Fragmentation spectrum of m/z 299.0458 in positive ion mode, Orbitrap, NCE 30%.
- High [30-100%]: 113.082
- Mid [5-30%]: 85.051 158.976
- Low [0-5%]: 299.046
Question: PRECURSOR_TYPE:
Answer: [M+H]+
Question: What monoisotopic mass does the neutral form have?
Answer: 298.0388
Question: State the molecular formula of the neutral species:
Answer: C12H12Cl2N4O
Question: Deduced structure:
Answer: CCn1cnnc1NC(=O)Cc1ccc(Cl)c(Cl)c1
